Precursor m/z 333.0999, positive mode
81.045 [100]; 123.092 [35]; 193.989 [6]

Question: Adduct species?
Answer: [M+H]+
Question: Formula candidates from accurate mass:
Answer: C15H19ClF2N2S (+0.2 ppm), C13H15F3N4OS (+2.3 ppm), C10H17ClN8OS (-2.5 ppm), C10H22ClN2O6P (+6.7 ppm); 79 CHNOPSFCl formulas within 10 ppm
Question: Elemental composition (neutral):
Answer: C13H15F3N4OS
Question: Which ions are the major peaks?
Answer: 193.989 C6H3F3NOS+, 123.092 C7H11N2+
Question: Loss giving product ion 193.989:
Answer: C7H13N3
Question: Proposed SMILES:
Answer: Cc1nc(C(F)(F)F)sc1C(=O)NCc1ccn(C(C)C)n1
Question: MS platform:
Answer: Bruker timsTOF Pro 2
Question: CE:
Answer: 40 eV
Question: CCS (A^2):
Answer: 175.7
